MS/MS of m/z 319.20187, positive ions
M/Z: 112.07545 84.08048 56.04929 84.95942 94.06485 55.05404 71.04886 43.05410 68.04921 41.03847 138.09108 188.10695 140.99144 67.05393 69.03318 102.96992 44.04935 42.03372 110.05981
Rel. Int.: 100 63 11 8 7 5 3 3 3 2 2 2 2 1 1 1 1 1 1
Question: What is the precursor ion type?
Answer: [M+H]+
Question: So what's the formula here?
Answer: C18H26N2O3
Question: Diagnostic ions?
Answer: 84.08048 = tetrahydropyridinium (piperidine type)
Question: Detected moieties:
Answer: amide; benzene ring; piperidine
Question: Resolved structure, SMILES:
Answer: CCCC(=O)N1CCC(C(=O)Nc2ccc(OCC)cc2)CC1
Question: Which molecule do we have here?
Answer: 1-butanoyl-N-(4-ethoxyphenyl)piperidine-4-carboxamide
Question: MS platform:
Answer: Orbitrap ID-X
Question: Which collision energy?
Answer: NCE 60%
